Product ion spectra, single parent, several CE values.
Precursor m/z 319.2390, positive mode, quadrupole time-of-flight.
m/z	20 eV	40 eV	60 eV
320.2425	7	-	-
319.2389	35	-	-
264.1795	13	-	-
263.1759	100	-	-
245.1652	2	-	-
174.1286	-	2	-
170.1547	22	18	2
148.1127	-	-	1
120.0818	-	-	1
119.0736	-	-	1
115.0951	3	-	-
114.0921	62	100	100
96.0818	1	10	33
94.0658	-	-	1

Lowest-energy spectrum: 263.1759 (C15H23N2O2+) on top. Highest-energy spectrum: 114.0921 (C6H12NO+) on top.
- What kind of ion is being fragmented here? [M+H]+
- Formula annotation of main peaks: 263.1759 C15H23N2O2+; 170.1547 C10H20NO+; 114.0921 C6H12NO+; 96.0818 C6H10N+
- Which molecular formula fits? C19H30N2O2
- Predicted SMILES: CCc1ccc(NC(=O)C(C)N2CCC(OC(C)(C)C)C2)cc1
